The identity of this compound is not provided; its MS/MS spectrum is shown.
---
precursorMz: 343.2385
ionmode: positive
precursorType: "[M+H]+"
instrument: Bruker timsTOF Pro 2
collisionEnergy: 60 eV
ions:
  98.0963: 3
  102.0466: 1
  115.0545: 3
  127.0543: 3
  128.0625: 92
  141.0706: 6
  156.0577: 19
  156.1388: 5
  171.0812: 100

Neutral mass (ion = [M+H]+): 343.2385 - 1.0073 = 342.2312 Da.
Exam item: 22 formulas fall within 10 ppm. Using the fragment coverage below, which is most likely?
C12H32FN6O2P +1.1 ppm, 47%
C21H30N2O2 +1.4 ppm, 99%
C11H28F2N8O2 +2.6 ppm, 46%
C16H31ClN6 +3.9 ppm, 51%
C14H27FN8O +6.0 ppm, 51%
C21H30N2O2 accounts for the largest share of fragment intensity and is selected (+1.4 ppm, RDBE 8).
Interpreting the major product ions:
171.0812 C12H11O+, loss of C9H20N2O
156.1388 C9H18NO+, loss of C12H13NO
156.0577 C11H8O+, loss of C10H23N2O
141.0706 C11H9+, loss of C10H22N2O2
128.0625 C10H8+, loss of C11H23N2O2
Assign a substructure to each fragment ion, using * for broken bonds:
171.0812 *Cc1ccc2cc(OC)ccc2c1
156.1388 *CC1CCN(CC(C)O)CC1
156.0577 *c1ccc2cc(OC)ccc2c1
141.0706 *Cc1ccc2cc(*)ccc2c1
Our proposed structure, COc1ccc2cc(CNCC3CCN(CC(C)O)CC3)ccc2c1, matches the formula C21H30N2O2.
